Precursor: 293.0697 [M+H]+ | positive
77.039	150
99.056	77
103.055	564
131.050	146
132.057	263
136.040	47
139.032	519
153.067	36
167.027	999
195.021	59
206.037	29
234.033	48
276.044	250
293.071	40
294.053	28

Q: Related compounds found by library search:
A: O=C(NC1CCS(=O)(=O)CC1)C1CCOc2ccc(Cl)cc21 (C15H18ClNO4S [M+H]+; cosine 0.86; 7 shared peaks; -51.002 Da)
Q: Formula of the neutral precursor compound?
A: C14H13ClN2O3
Q: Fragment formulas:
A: 276.044 C14H11ClNO3+, 195.021 C10H8ClO2+, 167.027 C9H8ClO+, 139.032 C8H8Cl+, 131.050 C9H7O+, 103.055 C8H7+, 99.056 C4H7N2O+, 77.039 C6H5+
Q: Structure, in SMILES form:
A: Cc1oncc1NC(=O)C1COc2ccc(Cl)cc2C1
Q: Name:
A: 6-chloro-N-(5-methyl-1,2-oxazol-4-yl)-3,4-dihydro-2H-1-benzopyran-3-carboxamide
Q: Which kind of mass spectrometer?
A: Bruker timsTOF Pro 2
Q: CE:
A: stepped 20/40/60 eV
Q: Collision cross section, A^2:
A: 245.6
